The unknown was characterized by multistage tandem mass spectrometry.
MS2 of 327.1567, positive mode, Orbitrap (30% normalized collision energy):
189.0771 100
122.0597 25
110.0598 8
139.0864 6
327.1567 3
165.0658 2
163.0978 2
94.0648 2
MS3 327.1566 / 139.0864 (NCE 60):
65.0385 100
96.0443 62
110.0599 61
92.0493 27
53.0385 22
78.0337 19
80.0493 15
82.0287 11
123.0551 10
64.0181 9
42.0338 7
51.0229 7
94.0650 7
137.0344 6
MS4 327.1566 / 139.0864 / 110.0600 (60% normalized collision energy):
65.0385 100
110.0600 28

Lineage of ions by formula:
C16H19N6O2+, minus C9H8N4O gives C7H11N2O+, minus CH3N gives C6H8NO+
adduct: [M+H]+
formula: C16H18N6O2
smiles: COc1ncccc1CNC(=O)Nc1cnc2c(c1)c(C)nn2C
